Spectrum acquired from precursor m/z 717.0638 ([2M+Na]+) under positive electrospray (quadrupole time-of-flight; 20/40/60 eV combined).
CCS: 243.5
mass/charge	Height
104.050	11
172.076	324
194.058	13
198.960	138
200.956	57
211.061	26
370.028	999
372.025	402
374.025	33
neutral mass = 347.0383
formula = C17H14ClNO3S
groups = sulfone; benzene ring; aryl chloride
smiles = Cc1oc(-c2ccccc2)nc1CS(=O)(=O)c1ccccc1Cl
